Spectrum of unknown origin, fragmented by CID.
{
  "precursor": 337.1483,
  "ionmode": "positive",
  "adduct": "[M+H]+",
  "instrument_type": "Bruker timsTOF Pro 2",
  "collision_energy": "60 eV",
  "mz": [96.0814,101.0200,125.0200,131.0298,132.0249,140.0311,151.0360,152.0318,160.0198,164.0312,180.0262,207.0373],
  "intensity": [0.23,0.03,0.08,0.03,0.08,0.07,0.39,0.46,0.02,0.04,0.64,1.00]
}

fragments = 207.0373 C10H5F2N2O+, 164.0312 C9H4F2N+, 96.0814 C6H10N+
formula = C16H18F2N4O2
groups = amide; alcohol; primary amine; benzene ring; piperidine; pyrazole; aryl fluoride
smiles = NCC1(O)CCN(C(=O)c2c[nH]nc2-c2c(F)cccc2F)CC1
